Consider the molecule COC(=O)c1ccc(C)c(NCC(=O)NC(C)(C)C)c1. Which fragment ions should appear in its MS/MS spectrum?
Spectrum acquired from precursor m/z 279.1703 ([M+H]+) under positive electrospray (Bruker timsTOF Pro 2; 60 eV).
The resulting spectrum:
(178.0872,37)
(149.0601,17)
(146.0607,17)
(134.0364,14)
(121.0649,46)
(119.0726,15)
(119.0491,20)
(118.0652,49)
(117.0575,39)
(117.0340,19)
(106.0413,21)
(105.0344,18)
(91.0542,100)
(89.0388,40)
(78.0461,14)
(77.0385,23)
